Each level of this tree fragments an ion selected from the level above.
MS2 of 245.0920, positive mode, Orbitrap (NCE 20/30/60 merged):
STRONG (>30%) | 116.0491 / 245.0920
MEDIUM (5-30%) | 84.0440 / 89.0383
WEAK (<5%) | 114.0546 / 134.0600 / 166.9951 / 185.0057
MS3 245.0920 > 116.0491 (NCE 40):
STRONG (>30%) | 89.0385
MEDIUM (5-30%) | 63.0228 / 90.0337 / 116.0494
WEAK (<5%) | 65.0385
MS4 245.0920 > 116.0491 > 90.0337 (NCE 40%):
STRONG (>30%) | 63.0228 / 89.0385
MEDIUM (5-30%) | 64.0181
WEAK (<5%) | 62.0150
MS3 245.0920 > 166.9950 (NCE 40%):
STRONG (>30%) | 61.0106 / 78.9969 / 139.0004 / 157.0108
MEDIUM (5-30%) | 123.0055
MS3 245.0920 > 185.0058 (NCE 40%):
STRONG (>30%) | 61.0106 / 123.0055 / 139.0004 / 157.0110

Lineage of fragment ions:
C13H13N2O3+ -(C5H7NO3)-> C8H6N+ -(C2H2)-> C6H4N+
Question: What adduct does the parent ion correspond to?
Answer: [M+H]+
Question: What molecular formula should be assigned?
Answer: C13H12N2O3
Question: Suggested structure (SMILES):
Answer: N#Cc1cccc(CN2C(=O)CCC2C(=O)O)c1
